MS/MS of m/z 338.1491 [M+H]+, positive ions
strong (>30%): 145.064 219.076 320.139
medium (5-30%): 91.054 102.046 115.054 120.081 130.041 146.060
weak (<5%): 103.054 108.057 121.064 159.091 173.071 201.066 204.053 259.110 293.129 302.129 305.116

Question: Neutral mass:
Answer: 337.1426
Question: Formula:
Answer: C19H19N3O3
Question: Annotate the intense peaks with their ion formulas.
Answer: 320.139 C19H18N3O2+, 302.129 C19H16N3O+, 159.091 C10H11N2+, 146.060 C9H8NO+, 121.064 C8H9O+, 120.081 C8H10N+, 102.046 C8H6+, 91.054 C7H7+
Question: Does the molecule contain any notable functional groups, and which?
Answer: amide; alcohol; methoxy; benzene ring; pyrazole
Question: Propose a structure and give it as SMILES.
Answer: COc1cccc(-c2cc(C(=O)Nc3cc(CO)ccc3C)[nH]n2)c1
Question: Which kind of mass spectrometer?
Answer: Orbitrap ID-X
Question: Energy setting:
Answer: stepped or merged NCE 15/20/60
